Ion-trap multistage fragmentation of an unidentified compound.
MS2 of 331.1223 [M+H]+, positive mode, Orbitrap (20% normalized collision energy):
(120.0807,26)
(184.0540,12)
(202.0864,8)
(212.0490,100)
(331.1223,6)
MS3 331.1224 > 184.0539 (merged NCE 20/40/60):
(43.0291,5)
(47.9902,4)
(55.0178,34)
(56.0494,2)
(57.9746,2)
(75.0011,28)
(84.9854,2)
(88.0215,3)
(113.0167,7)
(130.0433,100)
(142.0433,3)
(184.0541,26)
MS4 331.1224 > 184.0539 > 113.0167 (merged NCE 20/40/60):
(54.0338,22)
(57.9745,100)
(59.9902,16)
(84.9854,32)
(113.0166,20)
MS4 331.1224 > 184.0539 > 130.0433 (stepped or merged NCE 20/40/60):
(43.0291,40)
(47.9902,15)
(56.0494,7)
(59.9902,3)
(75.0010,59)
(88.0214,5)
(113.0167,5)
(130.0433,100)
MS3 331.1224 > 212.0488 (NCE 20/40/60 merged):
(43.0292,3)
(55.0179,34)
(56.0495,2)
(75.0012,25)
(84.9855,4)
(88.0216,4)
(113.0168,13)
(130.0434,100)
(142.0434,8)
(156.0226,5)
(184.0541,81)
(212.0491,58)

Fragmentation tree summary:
C16H19N4O2S+ -(C9H9NO)-> C7H10N3OS+ -(C3H5NO)-> C4H5N2S+
C16H19N4O2S+ -(C9H9NO)-> C7H10N3OS+ -(C3H2O)-> C4H8N3S+
C16H19N4O2S+ -(C8H9N)-> C8H10N3O2S+
1. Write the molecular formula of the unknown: C16H18N4O2S
2. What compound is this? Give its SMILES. CCc1nnc(NC(=O)C2CC(=O)N(c3cccc(C)c3)C2)s1
